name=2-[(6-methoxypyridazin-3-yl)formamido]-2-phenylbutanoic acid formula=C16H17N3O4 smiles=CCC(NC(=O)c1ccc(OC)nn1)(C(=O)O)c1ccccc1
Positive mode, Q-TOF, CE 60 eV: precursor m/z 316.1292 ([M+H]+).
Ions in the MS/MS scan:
big peaks, 30-100%: 77.0393 [C6H5+] 79.0550 [C6H7+] 91.0550 [C7H7+] 109.0403 [C5H5N2O+] 115.0548 [C9H7+]
mid-size peaks, 5-30%: 81.0456 [C4H5N2+] 82.0296 [C4H4NO+] 83.0244 94.0168 [C4H2N2O+] 107.0498 [C7H7O+] 117.0709 [C9H9+] 137.0358 [C6H5N2O2+] 154.0617 [C6H8N3O2+]
small peaks, 0-5%: 93.0704 [C7H9+] 94.0057 111.0555 [C5H7N2O+] 127.0536 [C10H7+]
